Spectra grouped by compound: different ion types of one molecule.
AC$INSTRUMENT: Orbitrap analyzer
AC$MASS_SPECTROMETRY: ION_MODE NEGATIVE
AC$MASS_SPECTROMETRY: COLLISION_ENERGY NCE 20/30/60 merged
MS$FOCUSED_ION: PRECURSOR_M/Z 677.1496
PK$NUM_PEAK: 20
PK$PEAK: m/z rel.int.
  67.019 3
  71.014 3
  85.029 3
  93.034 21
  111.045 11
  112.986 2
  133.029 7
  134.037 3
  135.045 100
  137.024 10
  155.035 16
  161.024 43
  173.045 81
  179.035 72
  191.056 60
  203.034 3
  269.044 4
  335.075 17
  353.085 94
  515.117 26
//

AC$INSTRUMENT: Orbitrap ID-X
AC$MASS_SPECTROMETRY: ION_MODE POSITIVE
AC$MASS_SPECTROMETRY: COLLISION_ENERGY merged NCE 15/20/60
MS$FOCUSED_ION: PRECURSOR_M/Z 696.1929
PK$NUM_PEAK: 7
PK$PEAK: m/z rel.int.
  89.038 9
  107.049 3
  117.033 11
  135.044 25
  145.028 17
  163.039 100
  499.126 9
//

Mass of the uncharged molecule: 678.1569 from 677.1496 as [M-H]-; 678.1591 from 696.1929 as [M+NH4]+.
Formula: C34H30O15
Fragments: from the [M+NH4]+ precursor, 163.039 C9H7O3+, 145.028 C9H5O2+, 135.044 C8H7O2+, 117.033 C8H5O+, 89.038 C7H5+
Smiles: C(=CC(=O)OC1C(OC(=O)C=Cc2ccc(O)c(O)c2)CC(O)(C(=O)O)CC1OC(=O)C=Cc1ccc(O)c(O)c1)c1ccc(O)c(O)c1
Name: 3,4,5-tricaffeoylquinic acid
Main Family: Asteraceae
